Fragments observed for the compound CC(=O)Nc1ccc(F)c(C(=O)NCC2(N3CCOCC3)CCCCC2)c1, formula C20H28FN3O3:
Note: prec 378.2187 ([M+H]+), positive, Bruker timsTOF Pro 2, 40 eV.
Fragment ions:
{88.0769(7) 95.0867(6) 180.0463(100) 197.0730(12) 291.1520(4)}
CCS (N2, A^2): 191.6
